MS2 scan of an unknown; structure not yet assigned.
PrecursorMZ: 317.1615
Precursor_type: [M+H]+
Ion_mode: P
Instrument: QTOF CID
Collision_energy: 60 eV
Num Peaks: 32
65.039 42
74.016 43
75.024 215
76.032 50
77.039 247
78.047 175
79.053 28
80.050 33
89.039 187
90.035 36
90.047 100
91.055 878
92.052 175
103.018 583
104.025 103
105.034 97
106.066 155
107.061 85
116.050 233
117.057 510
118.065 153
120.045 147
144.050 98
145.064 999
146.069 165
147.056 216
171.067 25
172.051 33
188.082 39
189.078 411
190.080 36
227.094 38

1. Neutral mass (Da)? 316.1535
2. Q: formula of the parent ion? C16H21N4O3+
3. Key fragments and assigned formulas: 189.078 C9H9N4O+; 106.066 C7H8N+; 103.018 C7H3O+; 91.055 C7H7+; 89.039 C7H5+; 78.047 C6H6+; 77.039 C6H5+; 75.024 C6H3+
4. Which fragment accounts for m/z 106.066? C7H8N+
5. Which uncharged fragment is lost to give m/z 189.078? C7H12O2
6. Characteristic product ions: 105.034 = benzoyl, 77.039 = phenyl
7. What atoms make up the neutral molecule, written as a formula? C16H20N4O3
8. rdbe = 9
9. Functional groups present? carboxylic acid, amide, benzene ring
10. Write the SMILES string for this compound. CC(C)C(C)(CC(=O)O)NC(=O)c1ccc(-n2ccnn2)cc1
